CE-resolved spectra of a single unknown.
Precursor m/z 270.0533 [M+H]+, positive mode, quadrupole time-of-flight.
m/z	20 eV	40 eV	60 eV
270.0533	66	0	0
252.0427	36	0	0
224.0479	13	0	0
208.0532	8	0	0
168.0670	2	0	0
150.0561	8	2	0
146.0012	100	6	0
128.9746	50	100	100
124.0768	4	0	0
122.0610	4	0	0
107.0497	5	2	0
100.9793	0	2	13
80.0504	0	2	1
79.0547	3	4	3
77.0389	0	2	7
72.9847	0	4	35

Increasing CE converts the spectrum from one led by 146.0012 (C5H5ClNO2+) to one led by 128.9746 (C5H2ClO2+).
Fragments	252.0427 C12H11ClNO3+; 224.0479 C11H11ClNO2+; 146.0012 C5H5ClNO2+; 128.9746 C5H2ClO2+; 100.9793 C4H2ClO+; 72.9847 C3H2Cl+
Formula	C12H12ClNO4
Smiles	c1(Cl)ccc(C(=O)N2C3CCC2C(C(=O)O)C3)o1
